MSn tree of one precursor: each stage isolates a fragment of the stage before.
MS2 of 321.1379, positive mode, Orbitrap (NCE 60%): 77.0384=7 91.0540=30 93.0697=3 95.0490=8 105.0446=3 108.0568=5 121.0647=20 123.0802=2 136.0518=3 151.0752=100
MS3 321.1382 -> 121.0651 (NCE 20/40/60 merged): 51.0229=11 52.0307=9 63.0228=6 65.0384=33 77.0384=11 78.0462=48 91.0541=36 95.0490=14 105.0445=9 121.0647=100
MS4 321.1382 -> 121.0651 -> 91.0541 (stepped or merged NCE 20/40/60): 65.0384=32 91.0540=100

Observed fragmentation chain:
C15H21N4O2S+ -(C7H12N4OS)-> C8H9O+ -(CH2O)-> C7H7+
adduct: [M+H]+
formula: C15H20N4O2S
smiles: COc1cc(CN2CCN(c3cnsn3)CC2)cc(OC)c1
